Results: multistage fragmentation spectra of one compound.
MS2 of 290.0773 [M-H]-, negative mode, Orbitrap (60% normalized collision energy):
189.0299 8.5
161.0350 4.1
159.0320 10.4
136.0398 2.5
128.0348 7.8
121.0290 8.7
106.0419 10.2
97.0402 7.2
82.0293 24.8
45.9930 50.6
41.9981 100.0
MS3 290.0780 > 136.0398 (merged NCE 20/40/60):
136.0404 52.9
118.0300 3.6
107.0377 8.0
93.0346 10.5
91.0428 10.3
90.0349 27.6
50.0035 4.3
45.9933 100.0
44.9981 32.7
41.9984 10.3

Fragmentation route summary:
C13H12N3O5- -(C6H6N2O3)-> C7H6NO2-
- Predicted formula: C13H13N3O5
- Enter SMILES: Cc1c(C(=O)NC2CCC(=O)NC2=O)cccc1[N+](=O)[O-]
